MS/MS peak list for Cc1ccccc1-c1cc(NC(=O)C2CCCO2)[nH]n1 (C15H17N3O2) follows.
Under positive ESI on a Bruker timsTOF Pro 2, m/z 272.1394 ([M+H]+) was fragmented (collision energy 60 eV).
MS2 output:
71.050 11 (C4H7O+), 77.039 11 (C6H5+), 91.055 100 (C7H7+), 103.055 33, 105.071 28, 115.055 30, 116.050 12, 117.058 71, 128.050 11 (C9H6N+), 128.062 17, 130.066 78, 132.077 53, 142.053 13 (C9H6N2+), 155.061 10 (C10H7N2+), 157.077 26 (C10H9N2+), 174.104 27 (C10H12N3+)
